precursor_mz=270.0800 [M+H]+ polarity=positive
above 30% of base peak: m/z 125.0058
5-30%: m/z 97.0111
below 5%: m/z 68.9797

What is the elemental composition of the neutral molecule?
C12H15NO4S
What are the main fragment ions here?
125.0058 C6H5OS+; 97.0111 C5H5S+
Contained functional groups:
carboxylic acid; amide; morpholine; thiophene
Inferred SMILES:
O=C(c1ccc(C)s1)N1CCOC(CC(=O)O)C1
Instrument:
Bruker timsTOF Pro 2
Energy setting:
60 eV
CCS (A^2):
155.9
